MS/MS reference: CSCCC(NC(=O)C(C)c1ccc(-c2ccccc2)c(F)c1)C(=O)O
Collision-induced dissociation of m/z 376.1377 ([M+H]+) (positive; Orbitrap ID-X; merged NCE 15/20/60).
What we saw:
ABUNDANT: m/z 56.0495 / 104.0528 / 150.0584 / 178.0779 / 179.0856 / 184.0683 / 199.0918 / 328.1343 / 330.1323
LESS ABUNDANT: m/z 61.0106 / 183.0606 / 197.0761
